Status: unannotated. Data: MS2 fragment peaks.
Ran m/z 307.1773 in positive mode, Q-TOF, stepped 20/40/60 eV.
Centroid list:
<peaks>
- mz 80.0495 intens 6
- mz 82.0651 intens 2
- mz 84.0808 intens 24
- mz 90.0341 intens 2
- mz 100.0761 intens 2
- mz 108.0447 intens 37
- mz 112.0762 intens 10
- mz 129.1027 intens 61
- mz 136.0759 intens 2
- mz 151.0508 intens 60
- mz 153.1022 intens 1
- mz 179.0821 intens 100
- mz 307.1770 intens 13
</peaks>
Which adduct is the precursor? [M+H]+
Exact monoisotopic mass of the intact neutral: 306.1692
Precursor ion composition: C15H23N4O3+
Annotate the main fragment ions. 179.0821 C9H11N2O2+, 151.0508 C7H7N2O2+, 129.1027 C6H13N2O+, 112.0762 C6H10NO+, 108.0447 C6H6NO+, 84.0808 C5H10N+, 80.0495 C5H6N+
Assignment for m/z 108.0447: C6H6NO+
Which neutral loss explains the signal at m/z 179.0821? C6H12N2O
State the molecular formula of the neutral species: C15H22N4O3
Double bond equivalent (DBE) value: 7
What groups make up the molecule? amide; urea; pyridine; pyrrolidine
Can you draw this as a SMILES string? CCOc1ccc(NC(=O)N2CCC(C)(C(N)=O)C2)nc1C
